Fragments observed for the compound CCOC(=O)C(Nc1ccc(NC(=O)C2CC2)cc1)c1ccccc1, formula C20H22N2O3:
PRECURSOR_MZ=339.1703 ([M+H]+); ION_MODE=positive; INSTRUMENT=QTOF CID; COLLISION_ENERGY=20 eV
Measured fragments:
- Abundant: 176.095,265.134
- Less abundant: 108.069,180.082
- Low abundance: 225.103,293.129
Collision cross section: 190.8
